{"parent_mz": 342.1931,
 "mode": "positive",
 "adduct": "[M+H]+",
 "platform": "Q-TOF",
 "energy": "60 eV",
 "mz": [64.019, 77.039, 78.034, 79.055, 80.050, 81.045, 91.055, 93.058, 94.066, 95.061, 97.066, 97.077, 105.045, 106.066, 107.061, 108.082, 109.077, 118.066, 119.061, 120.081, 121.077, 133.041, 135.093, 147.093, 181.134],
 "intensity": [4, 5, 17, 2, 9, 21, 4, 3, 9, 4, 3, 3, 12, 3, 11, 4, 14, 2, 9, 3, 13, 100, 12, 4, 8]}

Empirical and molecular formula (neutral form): C18H23N5O2. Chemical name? 5-cyano-N-{[(2R,3S)-2-(1-ethyl-1H-pyrazol-5-yl)oxan-3-yl]methyl}-1-methyl-1H-pyrrole-2-carboxamide. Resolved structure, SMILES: c1cnn(CC)c1C1OCCCC1CNC(=O)c1ccc(C#N)n1C.
